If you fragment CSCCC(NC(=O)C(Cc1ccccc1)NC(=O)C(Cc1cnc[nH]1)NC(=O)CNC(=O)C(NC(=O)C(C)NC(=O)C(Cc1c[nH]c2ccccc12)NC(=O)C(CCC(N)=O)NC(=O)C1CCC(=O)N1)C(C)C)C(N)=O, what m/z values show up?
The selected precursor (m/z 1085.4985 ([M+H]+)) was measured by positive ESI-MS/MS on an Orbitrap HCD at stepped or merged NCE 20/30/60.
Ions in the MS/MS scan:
data <- data.frame(mz = c(83.060, 84.044, 93.044, 110.071, 117.057, 122.071, 129.066, 130.065, 132.081, 159.092, 167.093, 195.088, 257.140, 285.135, 294.157, 342.157, 426.178, 433.203, 490.224, 497.215),
  intensity = c(0.15, 0.14, 0.09, 0.64, 0.09, 0.11, 0.09, 0.22, 0.23, 1.00, 0.18, 0.30, 0.09, 0.25, 0.09, 0.41, 0.34, 0.13, 0.10, 0.22),
  ion = c("C4H7N2+", "C4H6NO+", "C5H5N2+", "C5H8N3+", "C8H7N+", NA, "C5H9N2O2+", "C9H8N+", "C9H10N+", "C10H11N2+", NA, NA, NA, NA, NA, NA, NA, NA, NA, NA))
